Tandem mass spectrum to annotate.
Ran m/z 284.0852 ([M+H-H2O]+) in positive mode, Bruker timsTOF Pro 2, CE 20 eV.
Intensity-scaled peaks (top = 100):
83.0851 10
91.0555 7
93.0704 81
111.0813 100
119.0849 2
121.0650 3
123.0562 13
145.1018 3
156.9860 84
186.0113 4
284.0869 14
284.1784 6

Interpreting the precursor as [M+H-H2O]+ gives M = 284.0852 + 17.0033, i.e. 301.0885 Da.
Elemental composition C14H17ClFNO3 (+1.3 ppm, RDBE 6), picked from 45 formulas within 10 ppm.
Annotated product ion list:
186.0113 C8H6ClFNO+, loss of C6H10O
156.9860 C7H3ClFO+, loss of C7H13NO
111.0813 C7H11O+, loss of C7H5ClFNO
93.0704 C7H9+, loss of C7H7ClFNO2
83.0851 C6H11+, loss of C8H5ClFNO2
The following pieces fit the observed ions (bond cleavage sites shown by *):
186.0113 *CNC(=O)c1cccc(F)c1Cl
156.9860 *C(=O)c1cccc(F)c1Cl
111.0813 *CC(CC(C)C)C(*)=O
83.0851 *CC(*)CC(C)C
Best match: 2-{[(2-chloro-3-fluorophenyl)formamido]methyl}-4-methylpentanoic acid (C14H17ClFNO3), SMILES C(C(C)C)C(CNC(=O)c1cccc(F)c1Cl)C(=O)O
